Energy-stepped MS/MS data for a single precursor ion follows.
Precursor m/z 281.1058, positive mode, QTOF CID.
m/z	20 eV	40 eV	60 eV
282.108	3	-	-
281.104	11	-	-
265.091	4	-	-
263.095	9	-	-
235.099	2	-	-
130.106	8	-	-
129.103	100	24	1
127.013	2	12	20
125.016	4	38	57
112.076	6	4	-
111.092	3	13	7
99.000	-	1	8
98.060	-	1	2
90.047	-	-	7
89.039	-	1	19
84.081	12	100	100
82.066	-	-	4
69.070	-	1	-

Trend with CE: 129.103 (C6H13N2O+) dominant early, 84.081 (C5H10N+) dominant late.
Adduct	[M+H]+
Formula	C14H17ClN2O2
Smiles	C1(C)CCNC(=O)C1NC(=O)Cc1cccc(Cl)c1
